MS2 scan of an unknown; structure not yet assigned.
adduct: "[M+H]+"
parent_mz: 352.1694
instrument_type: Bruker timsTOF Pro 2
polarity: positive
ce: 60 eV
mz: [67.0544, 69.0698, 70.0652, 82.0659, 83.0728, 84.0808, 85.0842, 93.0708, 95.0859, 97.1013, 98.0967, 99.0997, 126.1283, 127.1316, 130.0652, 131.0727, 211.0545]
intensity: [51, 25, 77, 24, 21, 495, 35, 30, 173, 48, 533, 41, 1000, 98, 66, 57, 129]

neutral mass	351.1617
precursor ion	C17H26N3O3S+
fragments	126.1283 C8H16N+, 98.0967 C6H12N+, 84.0808 C5H10N+
diagnostic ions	84.0808 = tetrahydropyridinium (piperidine type)
formula	C17H25N3O3S
rdbe	7
groups	amide; tertiary amine; sulfonamide; benzene ring; piperidine
name	1-[2-(2-ethylpiperidin-1-yl)acetyl]-2,3-dihydro-1H-indole-5-sulfonamide
smiles	CCC1CCCCN1CC(=O)N1CCc2cc(S(N)(=O)=O)ccc21
